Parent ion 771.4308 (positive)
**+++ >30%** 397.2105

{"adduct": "[2M+Na]+", "neutral_mass": "374.2206", "formula": "C21H30N2O4", "instrument": "Bruker timsTOF Pro 2", "collision_energy": "40 eV", "ccs": "271.0"}
